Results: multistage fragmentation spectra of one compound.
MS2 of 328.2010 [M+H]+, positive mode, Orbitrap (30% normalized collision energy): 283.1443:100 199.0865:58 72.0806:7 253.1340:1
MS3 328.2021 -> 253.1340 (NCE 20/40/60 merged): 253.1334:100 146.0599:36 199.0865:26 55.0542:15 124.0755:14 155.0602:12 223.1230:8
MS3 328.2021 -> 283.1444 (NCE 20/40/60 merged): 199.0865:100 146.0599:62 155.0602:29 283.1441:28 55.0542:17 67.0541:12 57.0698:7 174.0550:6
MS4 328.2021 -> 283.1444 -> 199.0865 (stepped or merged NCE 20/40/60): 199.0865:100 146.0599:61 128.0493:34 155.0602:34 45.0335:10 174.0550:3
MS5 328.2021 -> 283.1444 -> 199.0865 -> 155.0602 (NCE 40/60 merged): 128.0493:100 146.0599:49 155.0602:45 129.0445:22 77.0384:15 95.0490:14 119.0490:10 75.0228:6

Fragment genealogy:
C19H26N3O2+ -(C3H9NO)-> C16H17N2O+
C19H26N3O2+ -(C2H7N)-> C17H19N2O2+ -(C5H8O)-> C12H11N2O+ -(C2H4O)-> C10H7N2+
1. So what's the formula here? C19H25N3O2
2. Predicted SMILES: c12ccccc1ccc(C(=O)N(CCN(C)C)C1CCOCC1)n2
3. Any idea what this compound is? N-[2-(dimethylamino)ethyl]-N-(oxan-4-yl)quinoline-2-carboxamide
